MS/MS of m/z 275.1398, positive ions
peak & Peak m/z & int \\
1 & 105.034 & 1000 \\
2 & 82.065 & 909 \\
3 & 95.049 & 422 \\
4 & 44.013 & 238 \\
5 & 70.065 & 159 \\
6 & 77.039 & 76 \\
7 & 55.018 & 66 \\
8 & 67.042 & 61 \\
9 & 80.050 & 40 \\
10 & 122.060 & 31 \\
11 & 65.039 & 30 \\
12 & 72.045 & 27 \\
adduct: [M+H]+
formula: C15H18N2O3
fragments: 105.034 C7H5O+; 95.049 C6H7O+; 82.065 C5H8N+; 77.039 C6H5+; 70.065 C4H8N+; 67.042 C4H5N+; 55.018 C3H3O+; 44.013 CH2NO+
diagnostic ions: 105.034 = benzoyl, 77.039 = phenyl
smiles: C1CC2(CCN1C(=O)c1ccccc1)NC(=O)C(C)O2
instrument: Orbitrap ID-X
collision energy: NCE 60%
